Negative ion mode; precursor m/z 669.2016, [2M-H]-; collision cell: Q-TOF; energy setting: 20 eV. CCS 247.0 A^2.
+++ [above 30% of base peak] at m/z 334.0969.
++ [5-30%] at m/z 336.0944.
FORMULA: C16H18ClN3O3
FRAGMENTS: 334.0969 C16H17ClN3O3-
RDBE: 9
